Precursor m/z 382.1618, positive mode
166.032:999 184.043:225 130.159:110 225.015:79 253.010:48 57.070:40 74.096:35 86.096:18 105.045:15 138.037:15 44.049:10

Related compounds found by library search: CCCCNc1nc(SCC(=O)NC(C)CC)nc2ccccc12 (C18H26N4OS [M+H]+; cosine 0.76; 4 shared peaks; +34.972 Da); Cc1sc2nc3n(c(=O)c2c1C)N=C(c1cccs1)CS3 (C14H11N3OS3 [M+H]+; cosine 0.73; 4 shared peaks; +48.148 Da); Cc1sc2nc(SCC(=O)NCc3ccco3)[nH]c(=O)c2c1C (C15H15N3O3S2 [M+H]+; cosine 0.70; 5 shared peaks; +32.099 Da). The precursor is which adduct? [M+H]+. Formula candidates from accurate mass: C18H27N3O2S2 (+0.1 ppm), C17H23N3O7 (+2.4 ppm), C14H27ClF3NO5 (+4.0 ppm); 46 CHNOPSFCl formulas within 5 ppm. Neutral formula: C18H27N3O2S2. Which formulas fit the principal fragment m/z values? 253.010 C10H9N2O2S2+, 225.015 C9H9N2OS2+, 130.159 C8H20N+, 74.096 C4H12N+, 57.070 C4H9+. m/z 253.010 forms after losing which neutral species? C8H19N. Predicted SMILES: CCCCN(CCCC)C(=O)CSc1nc2sc(C)c(C)c2c(=O)[nH]1. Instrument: Orbitrap ID-X. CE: 60% (normalized).
